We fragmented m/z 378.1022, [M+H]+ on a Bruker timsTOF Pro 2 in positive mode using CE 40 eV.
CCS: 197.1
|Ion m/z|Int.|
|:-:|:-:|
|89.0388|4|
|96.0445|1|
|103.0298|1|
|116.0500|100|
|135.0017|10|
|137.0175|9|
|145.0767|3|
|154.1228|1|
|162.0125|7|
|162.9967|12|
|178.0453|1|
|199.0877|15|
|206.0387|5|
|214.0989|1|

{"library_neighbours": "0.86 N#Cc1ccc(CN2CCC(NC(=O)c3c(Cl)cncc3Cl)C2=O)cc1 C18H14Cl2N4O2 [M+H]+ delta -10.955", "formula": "C19H15N5O2S", "groups": "amide; lactam; nitrile; benzene ring; pyridine; thiazole", "smiles": "N#Cc1ccc(CN2CCC(NC(=O)c3nc4cccnc4s3)C2=O)cc1", "name": "N-{1-[(4-cyanophenyl)methyl]-2-oxopyrrolidin-3-yl}-[1,3]thiazolo[5,4-b]pyridine-2-carboxamide"}
